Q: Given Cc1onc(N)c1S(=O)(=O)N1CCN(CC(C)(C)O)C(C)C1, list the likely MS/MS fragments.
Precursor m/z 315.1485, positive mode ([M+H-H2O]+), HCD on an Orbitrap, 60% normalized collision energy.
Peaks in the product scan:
abundant at m/z 111.0912 [C6H11N2+] 70.0647 [C4H8N+] 112.1116 [C7H14N+].
less abundant at m/z 98.0959 [C6H12N+] 84.0804 [C5H10N+] 97.0756 [C5H9N2+] 82.0647 [C5H8N+].
